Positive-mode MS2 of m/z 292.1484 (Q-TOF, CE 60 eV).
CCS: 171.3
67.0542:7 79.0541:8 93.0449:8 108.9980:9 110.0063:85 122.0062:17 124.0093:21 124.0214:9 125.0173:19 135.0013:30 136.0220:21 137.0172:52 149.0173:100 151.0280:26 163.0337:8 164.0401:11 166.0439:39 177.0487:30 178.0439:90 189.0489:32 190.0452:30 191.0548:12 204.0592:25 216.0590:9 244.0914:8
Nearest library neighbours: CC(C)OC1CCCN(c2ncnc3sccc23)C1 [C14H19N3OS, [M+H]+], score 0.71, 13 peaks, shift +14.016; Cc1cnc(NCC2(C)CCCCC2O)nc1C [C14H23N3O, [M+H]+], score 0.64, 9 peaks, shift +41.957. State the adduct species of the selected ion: [M+H]+. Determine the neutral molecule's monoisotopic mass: 291.1405. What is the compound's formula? C15H21N3OS. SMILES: Cc1nc(NCC2(O)CCCC2(C)C)c2ccsc2n1.
